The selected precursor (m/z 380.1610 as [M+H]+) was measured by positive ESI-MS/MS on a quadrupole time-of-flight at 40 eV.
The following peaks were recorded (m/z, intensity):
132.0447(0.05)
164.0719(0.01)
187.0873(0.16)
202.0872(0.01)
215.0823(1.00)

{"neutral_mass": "379.1532", "formula": "C21H21N3O4", "precursor_ion": "C21H22N3O4+", "fragments": "215.0823 C12H11N2O2+, 187.0873 C11H11N2O+, 132.0447 C8H6NO+", "groups": "amide; benzene ring; pyrimidine", "smiles": "Cn1c(CCC(=O)Nc2ccc3c(c2)OCCCO3)nc2ccccc2c1=O", "name": "N-(3,4-dihydro-2H-1,5-benzodioxepin-7-yl)-3-(3-methyl-4-oxo-3,4-dihydroquinazolin-2-yl)propanamide"}
